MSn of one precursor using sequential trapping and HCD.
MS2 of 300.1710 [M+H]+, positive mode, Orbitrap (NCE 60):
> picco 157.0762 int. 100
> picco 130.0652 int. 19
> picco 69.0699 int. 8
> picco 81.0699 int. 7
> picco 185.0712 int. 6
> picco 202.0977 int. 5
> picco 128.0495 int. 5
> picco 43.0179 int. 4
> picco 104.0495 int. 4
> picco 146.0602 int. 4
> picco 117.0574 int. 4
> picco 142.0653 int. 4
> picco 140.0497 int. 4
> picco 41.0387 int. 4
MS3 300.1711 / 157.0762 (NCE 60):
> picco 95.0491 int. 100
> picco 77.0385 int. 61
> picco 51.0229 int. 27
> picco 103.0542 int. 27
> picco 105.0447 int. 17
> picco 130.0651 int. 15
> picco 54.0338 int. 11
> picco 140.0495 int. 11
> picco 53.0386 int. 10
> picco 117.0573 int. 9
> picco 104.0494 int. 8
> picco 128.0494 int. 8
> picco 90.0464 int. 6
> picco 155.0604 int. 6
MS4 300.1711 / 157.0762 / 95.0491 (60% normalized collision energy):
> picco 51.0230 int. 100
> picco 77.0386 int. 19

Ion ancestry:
C17H22N3O2+, minus C7H13NO2 gives C10H9N2+
FORMULA: C17H21N3O2
SMILES: CC1(NC(=O)Cc2cnn(-c3ccccc3)c2)CCOCC1
